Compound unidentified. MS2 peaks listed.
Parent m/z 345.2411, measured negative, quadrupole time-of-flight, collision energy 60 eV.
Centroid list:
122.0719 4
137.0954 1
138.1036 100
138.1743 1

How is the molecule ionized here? [M-H]-
Elemental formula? C18H30N6O
Annotated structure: CC(C)(C)c1cc(NC(=O)NCCCn2ccnc2)n(C(C)(C)C)n1
